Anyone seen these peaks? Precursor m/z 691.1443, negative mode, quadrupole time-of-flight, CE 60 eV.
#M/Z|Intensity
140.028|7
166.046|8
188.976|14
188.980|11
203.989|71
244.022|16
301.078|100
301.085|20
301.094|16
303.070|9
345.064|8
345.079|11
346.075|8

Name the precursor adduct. [2M-H]-
What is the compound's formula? C14H19ClN2O4S
Annotate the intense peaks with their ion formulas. 301.078 C13H18ClN2O2S-; 203.989 C7H7ClNO2S-
What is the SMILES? Cc1cc(S(=O)(=O)NC2CCN(CC(=O)O)CC2)ccc1Cl
